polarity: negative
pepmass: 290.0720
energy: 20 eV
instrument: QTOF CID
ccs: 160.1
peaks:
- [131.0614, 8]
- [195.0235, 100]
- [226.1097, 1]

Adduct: [M-H]-
Neutral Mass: 291.0790
Formula: C12H13N5O2S
Fragments: 195.0235 C8H7N2O2S-
Smiles: Cc1n[nH]c(CN(C)S(=O)(=O)c2cccc(C#N)c2)n1
Name: 3-cyano-N-methyl-N-[(3-methyl-1H-1,2,4-triazol-5-yl)methyl]benzene-1-sulfonamide
